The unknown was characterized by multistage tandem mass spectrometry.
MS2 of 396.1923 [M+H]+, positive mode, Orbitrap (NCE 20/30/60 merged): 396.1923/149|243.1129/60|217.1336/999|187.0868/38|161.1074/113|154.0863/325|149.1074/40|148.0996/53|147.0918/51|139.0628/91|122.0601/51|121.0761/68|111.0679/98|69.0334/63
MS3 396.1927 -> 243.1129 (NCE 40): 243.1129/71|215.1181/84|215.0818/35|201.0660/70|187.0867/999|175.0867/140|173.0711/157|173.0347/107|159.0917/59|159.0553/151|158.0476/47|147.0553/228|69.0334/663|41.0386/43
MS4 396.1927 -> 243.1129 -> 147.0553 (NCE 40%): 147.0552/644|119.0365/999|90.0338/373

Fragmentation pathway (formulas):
C22H26N3O4+ -(C8H11NO2)-> C14H15N2O2+ -(C6H8O)-> C8H7N2O+
{"formula": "C22H25N3O4", "smiles": "COc1cc(NC(=O)Nc2ccc3c(c2)CCCN3C(=O)C2CC2)cc(OC)c1"}
